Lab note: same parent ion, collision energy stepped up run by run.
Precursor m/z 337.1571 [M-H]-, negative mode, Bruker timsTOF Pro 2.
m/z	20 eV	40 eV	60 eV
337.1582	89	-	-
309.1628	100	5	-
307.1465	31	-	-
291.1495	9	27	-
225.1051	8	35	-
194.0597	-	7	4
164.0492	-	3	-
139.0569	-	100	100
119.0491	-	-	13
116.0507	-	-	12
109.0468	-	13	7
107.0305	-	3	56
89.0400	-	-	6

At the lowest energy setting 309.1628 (C16H22FN2O3-) is the base peak; at the highest, 139.0569 (C8H8FO-) is.
Q: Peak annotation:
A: 309.1628 C16H22FN2O3-; 307.1465 C16H20FN2O3-; 225.1051 C11H14FN2O2-; 139.0569 C8H8FO-; 119.0491 C8H7O-; 116.0507 C8H6N-; 109.0468 C7H6F-; 107.0305 C7H4F-
Q: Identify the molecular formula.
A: C17H23FN2O4
Q: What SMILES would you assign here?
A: COCc1cc(CNC(=O)CN2CCCCC(O)C2=O)ccc1F
